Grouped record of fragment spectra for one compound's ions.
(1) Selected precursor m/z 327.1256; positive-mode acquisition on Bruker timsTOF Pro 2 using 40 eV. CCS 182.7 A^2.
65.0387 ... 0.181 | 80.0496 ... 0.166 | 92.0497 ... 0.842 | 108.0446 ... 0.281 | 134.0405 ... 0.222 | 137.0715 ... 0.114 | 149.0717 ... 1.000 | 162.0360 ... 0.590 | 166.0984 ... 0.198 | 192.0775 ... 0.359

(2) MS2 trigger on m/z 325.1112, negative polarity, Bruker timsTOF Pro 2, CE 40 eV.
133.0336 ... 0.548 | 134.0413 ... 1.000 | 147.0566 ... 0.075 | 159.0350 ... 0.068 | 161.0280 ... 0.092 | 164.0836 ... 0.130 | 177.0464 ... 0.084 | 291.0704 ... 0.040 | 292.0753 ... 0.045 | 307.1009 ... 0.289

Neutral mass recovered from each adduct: 326.1183 from 327.1256 as [M+H]+; 326.1185 from 325.1112 as [M-H]-.
{"formula": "C17H15FN4O2", "fragments": "from the [M-H]- precursor, 307.1009 C17H12FN4O-; 177.0464 C9H6FN2O-; 147.0566 C8H7N2O-; 134.0413 C8H5FN-; 133.0336 C8H4FN-", "smiles": "Cn1cnc2c(c1=O)CCN(C(=O)c1cc3c(F)cccc3[nH]1)C2"}
